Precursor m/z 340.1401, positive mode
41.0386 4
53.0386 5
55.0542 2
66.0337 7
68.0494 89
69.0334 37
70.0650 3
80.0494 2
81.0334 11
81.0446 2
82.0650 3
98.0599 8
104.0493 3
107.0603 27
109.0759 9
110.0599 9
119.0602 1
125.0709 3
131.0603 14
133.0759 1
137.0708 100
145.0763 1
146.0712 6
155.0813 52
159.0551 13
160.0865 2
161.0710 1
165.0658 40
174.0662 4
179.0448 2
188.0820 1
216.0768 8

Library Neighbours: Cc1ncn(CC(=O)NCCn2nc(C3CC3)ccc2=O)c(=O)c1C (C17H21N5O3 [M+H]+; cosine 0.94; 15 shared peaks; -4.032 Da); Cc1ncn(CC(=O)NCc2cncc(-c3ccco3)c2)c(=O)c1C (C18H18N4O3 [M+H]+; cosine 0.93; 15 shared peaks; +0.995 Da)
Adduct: [M+H]+
Neutral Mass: 339.1331
Formula: C17H17N5O3
Smiles: Cc1ncn(CC(=O)NCc2nccnc2-c2ccco2)c(=O)c1C
Instrument: Orbitrap ID-X
Collision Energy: 60% (normalized)
